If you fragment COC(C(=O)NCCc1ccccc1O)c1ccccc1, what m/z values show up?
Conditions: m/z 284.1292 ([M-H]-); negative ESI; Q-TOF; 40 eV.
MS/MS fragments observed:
# MAJOR
119.0506
# MODERATE
107.0508 136.0770
# MINOR
117.0351
Collision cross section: 168.7
